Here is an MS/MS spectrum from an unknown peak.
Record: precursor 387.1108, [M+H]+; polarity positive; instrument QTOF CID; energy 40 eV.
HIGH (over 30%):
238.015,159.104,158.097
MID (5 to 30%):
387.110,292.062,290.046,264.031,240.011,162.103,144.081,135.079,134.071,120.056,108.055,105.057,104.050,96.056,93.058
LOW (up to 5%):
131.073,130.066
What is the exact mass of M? 386.1024
Which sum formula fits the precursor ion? C16H18F3N4O2S+
Propose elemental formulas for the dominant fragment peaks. 292.062 C12H13F3NO2S+; 290.046 C12H11F3NO2S+; 238.015 C8H7F3NO2S+; 162.103 C9H12N3+; 158.097 C11H12N+; 144.081 C10H10N+; 104.050 C7H6N+; 96.056 C4H6N3+
Give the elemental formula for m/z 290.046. C12H11F3NO2S+
Neutral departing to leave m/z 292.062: C4H5N3
Candidate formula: C16H17F3N4O2S
rdbe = 9
Groups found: aniline nitrogen, benzene ring, piperidine, trifluoromethyl
Give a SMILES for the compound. O=S(=O)(c1ccccc1N1CCC(Nc2cccnn2)CC1)C(F)(F)F
